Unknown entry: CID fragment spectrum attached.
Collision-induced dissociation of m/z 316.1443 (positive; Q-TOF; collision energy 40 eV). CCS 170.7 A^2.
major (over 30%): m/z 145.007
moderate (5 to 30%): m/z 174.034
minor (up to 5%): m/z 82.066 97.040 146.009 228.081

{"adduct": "[M+H]+", "neutral_mass": "315.1365", "precursor_ion": "C12H22N5O3S+", "formula": "C12H21N5O3S", "rdbe": "5", "groups": "sulfonamide, urea, piperidine, pyrazole", "smiles": "CCNC(=O)NC1CCN(S(=O)(=O)c2cnn(C)c2)CC1"}
